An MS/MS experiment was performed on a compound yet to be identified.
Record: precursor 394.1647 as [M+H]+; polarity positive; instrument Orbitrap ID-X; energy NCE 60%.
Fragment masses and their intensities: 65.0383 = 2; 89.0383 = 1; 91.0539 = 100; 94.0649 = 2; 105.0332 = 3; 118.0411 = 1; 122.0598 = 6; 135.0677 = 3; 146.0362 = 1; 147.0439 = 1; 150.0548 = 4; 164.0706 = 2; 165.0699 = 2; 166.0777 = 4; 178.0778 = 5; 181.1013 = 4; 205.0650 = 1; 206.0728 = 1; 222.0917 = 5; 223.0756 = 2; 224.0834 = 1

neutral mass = 393.1576
fragments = 222.0917 C15H12NO+; 178.0778 C14H10+; 91.0539 C7H7+
diagnostic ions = 91.0539 = benzyl/tropylium
formula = C23H23NO5
rdbe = 13
smiles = c1cccc(COc2ccc(C(O)C(N)C(=O)O)cc2OCc2ccccc2)c1
name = 2-amino-3-[3,4-bis(phenylmethoxy)phenyl]-3-hydroxypropanoic acid
